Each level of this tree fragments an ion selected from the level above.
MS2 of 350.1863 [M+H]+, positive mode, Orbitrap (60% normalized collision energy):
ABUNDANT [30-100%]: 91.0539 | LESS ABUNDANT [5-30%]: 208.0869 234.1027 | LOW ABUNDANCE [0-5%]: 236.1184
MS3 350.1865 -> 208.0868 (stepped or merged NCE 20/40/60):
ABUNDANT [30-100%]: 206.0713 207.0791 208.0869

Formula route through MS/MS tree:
C21H24N3O2+ -(C8H14O2)-> C13H10N3+
Formula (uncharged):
C21H23N3O2
Identify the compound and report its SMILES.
CCOC(=O)c1nc(N(Cc2ccccc2)C(C)C)c2ccccc2n1
